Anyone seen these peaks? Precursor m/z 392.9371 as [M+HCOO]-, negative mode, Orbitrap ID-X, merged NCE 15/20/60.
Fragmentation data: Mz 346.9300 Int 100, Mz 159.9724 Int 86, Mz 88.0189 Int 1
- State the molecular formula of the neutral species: C13H8Cl4N2O
- Structure, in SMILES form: O=C(Nc1cc(Cl)cc(Cl)c1)Nc1cc(Cl)cc(Cl)c1
- Common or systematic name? 1,3-bis(3,5-dichlorophenyl)urea
